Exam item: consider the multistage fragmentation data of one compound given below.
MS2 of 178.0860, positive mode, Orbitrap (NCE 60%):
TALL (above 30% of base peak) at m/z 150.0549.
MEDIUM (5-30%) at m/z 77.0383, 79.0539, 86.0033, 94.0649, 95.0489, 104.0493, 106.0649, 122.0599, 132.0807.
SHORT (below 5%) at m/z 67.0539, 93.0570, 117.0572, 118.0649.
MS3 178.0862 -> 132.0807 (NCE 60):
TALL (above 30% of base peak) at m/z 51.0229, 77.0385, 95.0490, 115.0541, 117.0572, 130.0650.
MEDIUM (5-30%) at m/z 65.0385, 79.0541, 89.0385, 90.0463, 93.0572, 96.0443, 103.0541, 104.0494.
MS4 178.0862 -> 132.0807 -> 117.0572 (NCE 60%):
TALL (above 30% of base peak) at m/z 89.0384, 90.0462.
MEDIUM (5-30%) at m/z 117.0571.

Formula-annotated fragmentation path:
C10H12NO2+ -(CH2O2)-> C9H10N+ -(CH3)-> C8H7N+
Adduct: [M+H]+
Formula: C10H11NO2
Smiles: O=C(O)c1ccc2c(c1)CCCN2
